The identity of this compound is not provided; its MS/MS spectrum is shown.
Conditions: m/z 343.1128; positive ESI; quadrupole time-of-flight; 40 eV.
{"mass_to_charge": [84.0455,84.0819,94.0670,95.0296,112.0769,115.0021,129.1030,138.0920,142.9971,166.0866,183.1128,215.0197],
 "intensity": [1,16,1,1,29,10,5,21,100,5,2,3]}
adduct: [M+H]+
formula: C15H19FN2O4S
smiles: NC(=O)C1CCN(C(=O)CCS(=O)(=O)c2ccc(F)cc2)CC1
